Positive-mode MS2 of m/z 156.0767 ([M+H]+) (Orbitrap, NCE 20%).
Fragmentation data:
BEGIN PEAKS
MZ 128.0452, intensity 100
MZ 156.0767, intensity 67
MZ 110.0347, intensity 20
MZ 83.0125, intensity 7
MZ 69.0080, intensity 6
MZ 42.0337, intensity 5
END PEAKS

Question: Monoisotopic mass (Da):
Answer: 155.0695
Question: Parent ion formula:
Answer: C6H10N3O2+
Question: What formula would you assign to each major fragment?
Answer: 128.0452 C4H6N3O2+; 110.0347 C4H4N3O+
Question: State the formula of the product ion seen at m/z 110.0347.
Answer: C4H4N3O+
Question: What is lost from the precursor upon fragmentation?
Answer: C2H4 (ethylene) to 128.0452
Question: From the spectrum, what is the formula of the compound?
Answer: C6H9N3O2
Question: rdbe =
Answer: 4
Question: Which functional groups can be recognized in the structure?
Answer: carboxylic acid
Question: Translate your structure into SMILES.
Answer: CCn1nnc(C)c1C(=O)O
